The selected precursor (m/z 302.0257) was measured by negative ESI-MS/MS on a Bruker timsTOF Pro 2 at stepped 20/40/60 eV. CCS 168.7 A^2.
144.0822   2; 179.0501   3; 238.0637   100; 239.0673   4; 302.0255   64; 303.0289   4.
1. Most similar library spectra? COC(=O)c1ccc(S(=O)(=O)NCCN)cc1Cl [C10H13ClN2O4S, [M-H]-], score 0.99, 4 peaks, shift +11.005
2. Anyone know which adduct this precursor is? [M-H]-
3. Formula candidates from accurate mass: C10H16ClF2NOS2 (0.0 ppm), C12H14ClNO4S (-0.8 ppm), C13H15ClFNS2 (+3.7 ppm), C10H7F2N3O6 (+8.9 ppm); 62 CHNOPSFCl formulas within 10 ppm
4. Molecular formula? C12H14ClNO4S
5. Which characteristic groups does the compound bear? ester; methoxy; sulfonamide; benzene ring; aryl chloride
6. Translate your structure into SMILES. COC(=O)c1ccc(S(=O)(=O)NCC2CC2)cc1Cl
7. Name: methyl 2-chloro-4-[(cyclopropylmethyl)sulfamoyl]benzoate
